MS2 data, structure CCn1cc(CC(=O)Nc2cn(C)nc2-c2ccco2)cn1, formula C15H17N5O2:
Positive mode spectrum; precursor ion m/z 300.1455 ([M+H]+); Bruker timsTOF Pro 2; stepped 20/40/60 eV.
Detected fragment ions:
MAJOR (> 30 %)	300.1456 [C15H18N5O2+], 109.0767 [C6H9N2+], 81.0452 [C4H5N2+], 164.0817 [C8H10N3O+]
MODERATE (5–30 %)	136.0871 [C7H10N3+], 119.0607 [C7H7N2+]
MINOR (≤ 5 %)	137.0697
